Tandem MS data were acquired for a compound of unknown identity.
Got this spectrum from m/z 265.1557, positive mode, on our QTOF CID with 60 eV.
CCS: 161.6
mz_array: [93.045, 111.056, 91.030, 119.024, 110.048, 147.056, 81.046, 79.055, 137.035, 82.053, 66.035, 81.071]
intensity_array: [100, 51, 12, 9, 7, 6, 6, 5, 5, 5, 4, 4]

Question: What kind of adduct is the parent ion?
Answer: [M+H]+
Question: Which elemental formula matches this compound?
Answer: C14H20N2O3
Question: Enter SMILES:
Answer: CCOc1ncccc1NC(=O)C1CCCOC1C
